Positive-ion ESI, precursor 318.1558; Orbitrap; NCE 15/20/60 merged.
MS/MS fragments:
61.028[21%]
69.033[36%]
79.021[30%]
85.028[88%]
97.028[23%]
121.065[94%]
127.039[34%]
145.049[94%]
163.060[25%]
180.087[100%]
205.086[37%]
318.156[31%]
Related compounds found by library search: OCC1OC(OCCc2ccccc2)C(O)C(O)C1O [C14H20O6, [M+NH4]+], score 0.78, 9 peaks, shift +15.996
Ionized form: [M+NH4]+
Which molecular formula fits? C14H20O7
Key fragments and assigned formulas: 205.086 C12H13O3+; 145.049 C6H9O4+; 121.065 C8H9O+; 85.028 C4H5O2+; 69.033 C4H5O+
Likely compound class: Organic oxygen compounds > Organooxygen compounds > Carbohydrates and carbohydrate conjugates
Biosynthesis-based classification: Shikimates and Phenylpropanoids; Phenylethanoids (C6-C2); Phenylethanoids
What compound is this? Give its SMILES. OCCc1ccc(OC2OC(CO)C(O)C(O)C2O)cc1
What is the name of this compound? Icariside D2
Known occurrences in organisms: Rhodiola crenulata
